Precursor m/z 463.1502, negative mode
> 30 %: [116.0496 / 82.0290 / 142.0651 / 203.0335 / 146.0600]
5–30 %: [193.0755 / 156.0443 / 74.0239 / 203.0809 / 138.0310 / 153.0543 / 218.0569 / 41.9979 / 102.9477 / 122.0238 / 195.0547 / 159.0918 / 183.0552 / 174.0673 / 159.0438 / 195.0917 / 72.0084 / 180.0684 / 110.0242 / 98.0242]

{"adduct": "[M-H]-", "neutral_mass": "464.1584", "formula": "C25H24N2O7", "precursor_ion": "C25H23N2O7-", "class": "Organic acids and derivatives / Carboxylic acids and derivatives", "name": "EiM07-20344", "smiles": "OC(=O)C(Cc1c[nH]c2ccccc12)NC(=O)Cc1c(C)c2c(OC)cc(OC)cc2oc1=O", "instrument": "Orbitrap ID-X", "collision_energy": "60% (normalized)"}
